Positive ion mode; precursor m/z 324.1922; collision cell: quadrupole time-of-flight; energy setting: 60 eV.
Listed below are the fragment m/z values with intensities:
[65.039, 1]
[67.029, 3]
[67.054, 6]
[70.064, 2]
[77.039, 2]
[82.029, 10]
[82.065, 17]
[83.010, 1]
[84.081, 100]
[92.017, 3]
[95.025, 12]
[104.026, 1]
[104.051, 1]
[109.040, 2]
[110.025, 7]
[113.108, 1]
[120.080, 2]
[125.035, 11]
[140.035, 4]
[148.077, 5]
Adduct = [M+H]+
Diagnostic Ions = 84.081 = tetrahydropyridinium (piperidine type)
Formula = C16H25N3O4
Rdbe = 6
Smiles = COCc1nocc1C(=O)NC1CCN(C(=O)CC(C)C)CC1
Name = 3-(methoxymethyl)-N-[1-(3-methylbutanoyl)piperidin-4-yl]-1,2-oxazole-4-carboxamide
